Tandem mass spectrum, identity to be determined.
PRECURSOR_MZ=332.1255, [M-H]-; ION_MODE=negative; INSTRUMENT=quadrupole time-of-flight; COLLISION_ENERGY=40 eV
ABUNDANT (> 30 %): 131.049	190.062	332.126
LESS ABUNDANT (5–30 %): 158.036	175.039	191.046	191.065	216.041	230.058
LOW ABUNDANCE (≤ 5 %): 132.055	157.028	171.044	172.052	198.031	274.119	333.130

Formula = C16H19N3O5
Smiles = COC(=O)c1cnn2ccc(NC(=O)COCC3CCCO3)cc12
Name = methyl 5-{2-[(oxolan-2-yl)methoxy]acetamido}pyrazolo[1,5-a]pyridine-3-carboxylate
